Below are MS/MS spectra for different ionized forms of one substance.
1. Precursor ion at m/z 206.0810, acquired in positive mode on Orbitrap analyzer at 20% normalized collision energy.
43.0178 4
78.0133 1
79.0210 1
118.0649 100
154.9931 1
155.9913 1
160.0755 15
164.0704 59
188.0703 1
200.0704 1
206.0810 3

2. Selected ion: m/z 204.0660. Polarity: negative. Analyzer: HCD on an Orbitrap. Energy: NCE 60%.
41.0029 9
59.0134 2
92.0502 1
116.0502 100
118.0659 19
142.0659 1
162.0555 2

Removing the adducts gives 205.0737 from 206.0810 as [M+H]+; 205.0733 from 204.0660 as [M-H]-.
{"formula": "C11H11NO3", "fragments": "from the [M+H]+ precursor, 164.0704 C9H10NO2+; 160.0755 C10H10NO+; 118.0649 C8H8N+; 43.0178 C2H3O+", "smiles": "CC(=O)N1c2ccccc2CC1C(=O)O"}
